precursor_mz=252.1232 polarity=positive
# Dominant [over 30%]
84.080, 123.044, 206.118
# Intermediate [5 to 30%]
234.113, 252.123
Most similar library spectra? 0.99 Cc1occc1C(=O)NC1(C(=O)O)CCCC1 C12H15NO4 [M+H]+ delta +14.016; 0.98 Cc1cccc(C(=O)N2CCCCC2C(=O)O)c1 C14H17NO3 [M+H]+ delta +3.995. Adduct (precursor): [M+H]+. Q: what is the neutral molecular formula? C13H17NO4. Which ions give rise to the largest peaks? 234.113 C13H16NO3+; 206.118 C12H16NO2+; 123.044 C7H7O2+; 84.080 C5H10N+. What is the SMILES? c1(C)cc(C)c(C(=O)N2CCCCC2C(=O)O)o1. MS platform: Orbitrap ID-X. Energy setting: 15% (normalized).
